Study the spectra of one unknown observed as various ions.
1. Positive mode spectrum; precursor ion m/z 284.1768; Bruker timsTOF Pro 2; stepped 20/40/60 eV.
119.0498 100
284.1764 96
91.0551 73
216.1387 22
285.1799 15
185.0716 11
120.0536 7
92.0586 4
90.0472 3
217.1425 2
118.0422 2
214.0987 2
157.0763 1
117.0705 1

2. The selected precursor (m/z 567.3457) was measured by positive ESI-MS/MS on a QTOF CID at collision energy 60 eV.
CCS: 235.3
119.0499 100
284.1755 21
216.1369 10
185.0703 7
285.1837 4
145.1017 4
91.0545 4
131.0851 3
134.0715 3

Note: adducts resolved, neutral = 283.1695 from 284.1768 as [M+H]+; 283.1692 from 567.3457 as [2M+H]+.
- So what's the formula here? C17H21N3O
- Annotate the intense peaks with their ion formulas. from the [M+H]+ precursor, 216.1387 C14H18NO+, 185.0716 C11H9N2O+, 119.0498 C8H7O+, 91.0551 C7H7+, 90.0472 C7H6+
- Tentative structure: CC(C)C1CCN1C(=O)c1cccc(Cn2ccnc2)c1
